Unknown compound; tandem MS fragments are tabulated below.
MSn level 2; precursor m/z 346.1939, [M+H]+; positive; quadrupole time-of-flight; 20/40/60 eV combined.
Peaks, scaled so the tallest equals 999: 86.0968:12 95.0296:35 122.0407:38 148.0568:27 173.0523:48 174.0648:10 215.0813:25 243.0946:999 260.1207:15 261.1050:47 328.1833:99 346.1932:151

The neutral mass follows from [M+H]+ as 346.1939 - 1.0073 = 345.1866 Da.
Got 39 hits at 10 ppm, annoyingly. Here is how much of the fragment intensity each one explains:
C10H27N5O8 +1.9 ppm, 90%
C10H26F2N7O2P +3.6 ppm, 92%
C19H24FN3O2 +4.0 ppm, 99%
C12H21F2N9O +8.4 ppm, 96%
Fragment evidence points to C19H24FN3O2; deviation +4.0 ppm, 9 rings plus double bonds.
Major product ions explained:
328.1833 C19H23FN3O+, loss of water (H2O)
243.0946 C14H12FN2O+, loss of C5H13NO
173.0523 C10H6FN2+, loss of C9H19NO2
95.0296 C6H4F+, loss of C13H21N3O2
Fragment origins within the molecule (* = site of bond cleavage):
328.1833 *C(CCC)CNC(=O)c1nn(-c2ccc(F)cc2)c2c1CCCC2
243.0946 *C(=O)c1nn(-c2ccc(F)cc2)c2c1CCCC2
95.0296 *c1ccc(F)cc1
Formula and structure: C19H24FN3O2; CCCC(O)CNC(=O)c1nn(-c2ccc(F)cc2)c2c1CCCC2
